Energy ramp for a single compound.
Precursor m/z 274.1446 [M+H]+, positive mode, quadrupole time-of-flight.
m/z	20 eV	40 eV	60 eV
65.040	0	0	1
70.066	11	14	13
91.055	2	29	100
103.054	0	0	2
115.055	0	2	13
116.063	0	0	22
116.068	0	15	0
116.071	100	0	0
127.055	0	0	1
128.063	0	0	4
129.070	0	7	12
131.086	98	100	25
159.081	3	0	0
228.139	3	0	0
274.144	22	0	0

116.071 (C5H10NO2+) dominates at low energy and 91.055 (C7H7+) at high energy.
FORMULA: C16H19NO3
SMILES: O=C(O)C1CCCN1C(=O)C1CCc2ccccc2C1
